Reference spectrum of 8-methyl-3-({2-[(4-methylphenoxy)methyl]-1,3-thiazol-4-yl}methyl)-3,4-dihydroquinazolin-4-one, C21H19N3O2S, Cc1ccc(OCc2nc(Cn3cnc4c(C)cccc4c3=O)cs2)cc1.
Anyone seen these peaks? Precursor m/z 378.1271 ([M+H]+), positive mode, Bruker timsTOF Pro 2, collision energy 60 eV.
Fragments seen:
              MZ    Rel. Int. [%]              Ion
--------------------------------------------------
         91.0551               93            C7H7+
         93.0705               29            C7H9+
        110.0066              100          C5H4NS+
        111.0144               96          C5H5NS+
        112.0221               35          C5H6NS+
        121.0654               35           C8H9O+
        129.0707               16
        145.0655               22
        156.0814               25
        157.0885               15
        184.0764               39
        190.0690               15        C11H12NS+
